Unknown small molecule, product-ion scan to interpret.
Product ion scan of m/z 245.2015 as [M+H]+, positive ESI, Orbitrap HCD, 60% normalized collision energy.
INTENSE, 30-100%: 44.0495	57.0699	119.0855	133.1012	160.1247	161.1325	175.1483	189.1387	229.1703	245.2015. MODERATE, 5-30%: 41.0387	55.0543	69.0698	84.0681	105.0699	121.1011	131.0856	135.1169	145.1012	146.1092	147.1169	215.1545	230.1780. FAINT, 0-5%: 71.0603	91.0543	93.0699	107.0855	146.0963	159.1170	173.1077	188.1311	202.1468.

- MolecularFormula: C16H24N2
- Name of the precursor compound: xylometazoline
- Give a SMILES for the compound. Cc1cc(C(C)(C)C)cc(C)c1CC1=NCCN1
